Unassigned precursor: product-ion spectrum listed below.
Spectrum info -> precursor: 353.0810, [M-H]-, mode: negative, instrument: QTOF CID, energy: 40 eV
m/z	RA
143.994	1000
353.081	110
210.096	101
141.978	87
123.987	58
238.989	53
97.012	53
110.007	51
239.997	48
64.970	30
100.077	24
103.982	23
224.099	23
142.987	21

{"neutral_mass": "354.0883", "precursor_ion": "C13H19F2N2O3S2-", "formula": "C13H20F2N2O3S2", "smiles": "CC(C)(C)C(=O)NCCc1ccc(S(=O)(=O)NCC(F)F)s1"}
